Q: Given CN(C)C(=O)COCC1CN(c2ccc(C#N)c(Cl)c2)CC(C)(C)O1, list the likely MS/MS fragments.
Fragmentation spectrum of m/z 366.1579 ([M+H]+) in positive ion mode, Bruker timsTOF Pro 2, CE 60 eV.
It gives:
86.0612 (7)(C4H8NO+) 135.9955 (9)(C7H3ClN+) 141.0454 (5)(C9H5N2+) 142.0535 (5) 155.0610 (100)(C10H7N2+) 163.0062 (8)(C8H4ClN2+) 164.0028 (5) 165.0225 (16)(C8H6ClN2+) 168.0690 (5)(C11H8N2+) 169.0767 (8)(C11H9N2+) 177.0220 (9)(C9H6ClN2+) 183.0924 (6)(C12H11N2+) 189.0219 (8)(C10H6ClN2+) 191.0375 (7)(C10H8ClN2+) 203.0382 (9)(C11H8ClN2+)
